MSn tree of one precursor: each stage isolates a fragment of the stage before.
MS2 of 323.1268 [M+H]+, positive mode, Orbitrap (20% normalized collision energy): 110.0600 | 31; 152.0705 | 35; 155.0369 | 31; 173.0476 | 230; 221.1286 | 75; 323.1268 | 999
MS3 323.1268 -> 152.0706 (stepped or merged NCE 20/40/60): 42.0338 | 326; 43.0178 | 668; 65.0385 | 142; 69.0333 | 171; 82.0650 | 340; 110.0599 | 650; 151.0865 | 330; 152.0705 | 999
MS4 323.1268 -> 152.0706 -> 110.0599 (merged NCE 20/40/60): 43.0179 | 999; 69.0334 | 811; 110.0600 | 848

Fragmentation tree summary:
C15H20ClN4O2+ -(C7H10ClN3)-> C8H10NO2+ -(C2H2O)-> C6H8NO+
{"formula": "C15H19ClN4O2", "smiles": "Cc1noc(C)c1CCC(=O)N1CC(Cn2cc(Cl)cn2)C1"}
